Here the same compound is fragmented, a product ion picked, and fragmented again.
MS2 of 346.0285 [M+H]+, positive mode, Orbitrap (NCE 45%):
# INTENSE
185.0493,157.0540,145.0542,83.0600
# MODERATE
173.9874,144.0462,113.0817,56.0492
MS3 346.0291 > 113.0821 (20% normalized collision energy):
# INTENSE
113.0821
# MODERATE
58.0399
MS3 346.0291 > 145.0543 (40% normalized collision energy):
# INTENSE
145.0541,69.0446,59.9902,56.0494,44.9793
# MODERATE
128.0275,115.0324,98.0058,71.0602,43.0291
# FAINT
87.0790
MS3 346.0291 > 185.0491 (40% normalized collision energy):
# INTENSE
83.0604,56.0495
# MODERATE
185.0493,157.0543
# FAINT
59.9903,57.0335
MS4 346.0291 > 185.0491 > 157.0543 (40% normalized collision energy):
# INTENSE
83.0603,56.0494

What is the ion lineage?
C12H14Cl2N5OS+ -(C8H5Cl2NOS)-> C4H9N4+
C12H14Cl2N5OS+ -(C8H5Cl2NO)-> C4H9N4S+
C12H14Cl2N5OS+ -(C6H5Cl2N)-> C6H9N4OS+ -(CO)-> C5H9N4S+
Question: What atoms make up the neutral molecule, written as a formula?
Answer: C12H13Cl2N5OS
Question: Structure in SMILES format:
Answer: CCc1nnc(SCC(=O)Nc2cc(Cl)cc(Cl)c2)n1N
